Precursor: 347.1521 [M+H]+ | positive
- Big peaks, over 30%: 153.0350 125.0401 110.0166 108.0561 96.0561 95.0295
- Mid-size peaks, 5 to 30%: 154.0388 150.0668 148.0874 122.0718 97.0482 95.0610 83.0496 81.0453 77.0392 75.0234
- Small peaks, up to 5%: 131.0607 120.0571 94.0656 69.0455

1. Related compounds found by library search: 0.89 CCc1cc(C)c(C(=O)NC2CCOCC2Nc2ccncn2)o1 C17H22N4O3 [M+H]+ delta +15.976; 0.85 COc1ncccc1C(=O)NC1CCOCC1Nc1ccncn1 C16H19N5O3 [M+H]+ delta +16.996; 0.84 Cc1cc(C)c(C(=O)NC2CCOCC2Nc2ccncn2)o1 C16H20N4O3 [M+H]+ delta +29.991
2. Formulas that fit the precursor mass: C17H19FN4O3 (+2.0 ppm), C14H26ClF3N2S (-2.6 ppm), C12H25F2N2O5P (-6.0 ppm), C15H29Cl2FO3 (-8.5 ppm), C10H24FN4O6P (+8.9 ppm); 71 CHNOPSFCl formulas within 10 ppm
3. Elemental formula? C17H19FN4O3
4. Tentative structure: COc1cccc(C(=O)NC2CCOCC2Nc2ccncn2)c1F
5. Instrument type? Bruker timsTOF Pro 2
6. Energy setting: 60 eV
7. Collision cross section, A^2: 186.0
